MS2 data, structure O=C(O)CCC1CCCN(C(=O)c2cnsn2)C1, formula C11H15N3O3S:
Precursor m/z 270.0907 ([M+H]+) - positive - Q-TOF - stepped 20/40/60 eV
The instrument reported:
'84.986': 3 (C2HN2S+) / '85.970': 24 / '112.981': 91 (C3HN2OS+) / '208.054': 100 (C9H10N3OS+) / '234.070': 4 (C11H12N3OS+) / '252.081': 35 (C11H14N3O2S+)
Collision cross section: 155.0
